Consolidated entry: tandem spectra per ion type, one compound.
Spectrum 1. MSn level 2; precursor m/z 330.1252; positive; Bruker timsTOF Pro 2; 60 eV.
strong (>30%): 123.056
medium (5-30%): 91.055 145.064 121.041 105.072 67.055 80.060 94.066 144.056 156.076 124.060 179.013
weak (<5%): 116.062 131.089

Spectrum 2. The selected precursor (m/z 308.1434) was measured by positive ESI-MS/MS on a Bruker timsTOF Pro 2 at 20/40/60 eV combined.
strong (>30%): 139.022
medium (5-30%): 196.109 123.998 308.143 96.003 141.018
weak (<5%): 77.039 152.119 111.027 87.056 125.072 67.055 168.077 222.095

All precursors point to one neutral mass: 307.1360 from 330.1252 as [M+Na]+; 307.1361 from 308.1434 as [M+H]+.
formula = C15H21N3O2S
fragments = from the [M+H]+ precursor, 196.109 C9H14N3O2+, 152.119 C8H14N3+, 139.022 C7H7OS+, 96.003 C5H4S+, 77.039 C6H5+
smiles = c1cc(CC)sc1C(=O)N1CCC(N2CCNC2=O)CC1
